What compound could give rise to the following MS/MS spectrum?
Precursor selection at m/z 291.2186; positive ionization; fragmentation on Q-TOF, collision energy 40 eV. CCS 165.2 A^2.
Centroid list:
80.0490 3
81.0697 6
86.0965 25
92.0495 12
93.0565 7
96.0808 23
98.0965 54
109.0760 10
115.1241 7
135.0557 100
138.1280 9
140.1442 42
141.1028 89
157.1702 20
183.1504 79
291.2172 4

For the [M+H]+ case the neutral comes to 291.2186 - 1.0073 = 290.2113 Da.
formula_candidates=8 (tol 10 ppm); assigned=C16H26N4O; error=+2.3 ppm; rdbe=6
How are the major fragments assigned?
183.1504 C10H19N2O+, loss of C6H8N2
157.1702 C9H21N2+, loss of C7H6N2O
141.1028 C7H13N2O+, loss of C9H14N2
140.1442 C9H18N+, loss of C7H9N3O
135.0557 C7H7N2O+, loss of C9H20N2
98.0965 C6H12N+, loss of C10H15N3O
96.0808 C6H10N+, loss of C10H17N3O
92.0495 C6H6N+, loss of C10H21N3O
86.0965 C5H12N+, loss of C11H15N3O
Fragment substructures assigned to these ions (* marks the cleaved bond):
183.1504 *C(=O)NCC1CCCN(C(C)C)C1
157.1702 *NCC1CCCN(C(C)C)C1
141.1028 *C(=O)NCC1CCCN(*)C1
140.1442 *CC1CCCN(C(C)C)C1
Structure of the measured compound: 3-{[1-(propan-2-yl)piperidin-3-yl]methyl}-1-[(pyridin-4-yl)methyl]urea, C16H26N4O, CC(C)N1CCCC(CNC(=O)NCc2ccncc2)C1.
